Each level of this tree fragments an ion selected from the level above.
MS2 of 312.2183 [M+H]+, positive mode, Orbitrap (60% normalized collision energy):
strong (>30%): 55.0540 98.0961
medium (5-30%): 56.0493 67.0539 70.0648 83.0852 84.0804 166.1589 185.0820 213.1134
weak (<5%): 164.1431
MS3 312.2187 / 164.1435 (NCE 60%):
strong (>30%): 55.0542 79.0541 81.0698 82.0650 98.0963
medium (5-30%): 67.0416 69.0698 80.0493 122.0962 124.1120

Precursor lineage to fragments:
C18H26N5+, minus C7H8N4 gives C11H18N+
FORMULA: C18H25N5
SMILES: c1cc2c(NC3CCN(CC4CCCC4)CC3)ncnc2cn1
